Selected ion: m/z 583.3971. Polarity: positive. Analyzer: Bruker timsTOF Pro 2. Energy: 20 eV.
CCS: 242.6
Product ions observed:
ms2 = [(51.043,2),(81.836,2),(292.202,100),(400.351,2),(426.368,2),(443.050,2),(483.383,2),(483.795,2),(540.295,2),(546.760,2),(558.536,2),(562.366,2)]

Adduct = [2M+H]+
Neutral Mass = 291.1947
Formula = C16H25N3O2
Fragments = 292.202 C16H26N3O2+
